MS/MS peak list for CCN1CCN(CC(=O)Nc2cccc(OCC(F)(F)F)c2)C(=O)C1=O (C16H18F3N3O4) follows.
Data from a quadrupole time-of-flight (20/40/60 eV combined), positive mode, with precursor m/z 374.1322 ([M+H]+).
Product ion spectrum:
82.066 24 C5H8N+
99.056 22 C4H7N2O+
99.092 71 C5H11N2+
127.087 999 C6H11N2O+
155.082 232 C7H11N2O2+
183.077 525
374.133 76 C16H19F3N3O4+
CCS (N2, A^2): 189.0
